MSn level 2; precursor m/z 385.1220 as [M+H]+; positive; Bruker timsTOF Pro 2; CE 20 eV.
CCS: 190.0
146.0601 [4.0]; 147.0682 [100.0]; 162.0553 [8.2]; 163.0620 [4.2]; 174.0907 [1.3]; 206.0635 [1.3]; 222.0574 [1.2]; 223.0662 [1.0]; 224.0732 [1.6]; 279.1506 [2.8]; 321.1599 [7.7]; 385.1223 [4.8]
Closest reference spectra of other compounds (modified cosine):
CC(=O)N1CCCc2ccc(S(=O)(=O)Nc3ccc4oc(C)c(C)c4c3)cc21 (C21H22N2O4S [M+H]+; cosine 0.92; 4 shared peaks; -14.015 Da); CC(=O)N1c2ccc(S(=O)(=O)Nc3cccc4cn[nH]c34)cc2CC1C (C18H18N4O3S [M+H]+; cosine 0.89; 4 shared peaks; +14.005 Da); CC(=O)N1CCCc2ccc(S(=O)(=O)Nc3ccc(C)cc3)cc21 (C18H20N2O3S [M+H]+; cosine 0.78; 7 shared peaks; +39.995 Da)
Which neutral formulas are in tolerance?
C20H20N2O4S (+0.9 ppm), C14H23Cl2F5N2 (-2.9 ppm), C21H21O5P (+5.4 ppm), C16H16N8O2S (+7.9 ppm); 152 CHNOPSFCl formulas within 10 ppm
Elemental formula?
C20H20N2O4S
The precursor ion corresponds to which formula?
C20H21N2O4S+
Detected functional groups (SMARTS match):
amide, aniline nitrogen, sulfonamide, benzene ring, furan
Annotated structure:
CC(=O)N1CCCc2ccc(S(=O)(=O)Nc3ccc4occ(C)c4c3)cc21
